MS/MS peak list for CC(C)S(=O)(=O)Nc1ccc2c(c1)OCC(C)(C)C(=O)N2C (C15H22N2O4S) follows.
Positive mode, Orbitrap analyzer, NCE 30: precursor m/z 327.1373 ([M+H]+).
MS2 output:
m_z <- c(150.0785, 151.0863, 219.1128, 257.0952)
y <- c(5, 5, 6, 100)
ion <- c("C8H10N2O+", "C8H11N2O+", "C12H15N2O2+", "C11H17N2O3S+")
